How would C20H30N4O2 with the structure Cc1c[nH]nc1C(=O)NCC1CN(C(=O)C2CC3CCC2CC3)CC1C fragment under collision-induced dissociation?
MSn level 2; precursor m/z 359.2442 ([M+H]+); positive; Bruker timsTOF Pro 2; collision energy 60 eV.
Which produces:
mz | Rel. Int. (%) | label
:--- | :--- | :---
67.055 | 4 | C5H7+
79.054 | 2 | C6H7+
81.071 | 6 | C6H9+
84.082 | 2 | C5H10N+
95.061 | 4 | 
96.081 | 5 | C6H10N+
98.097 | 23 | C6H12N+
109.040 | 100 | C5H5N2O+
109.102 | 48 | C8H13+
111.056 | 7 | C5H7N2O+
115.124 | 13 | C6H15N2+
122.072 | 5 | C6H8N3+
126.067 | 2 | C5H8N3O+
223.156 | 5 | C11H19N4O+
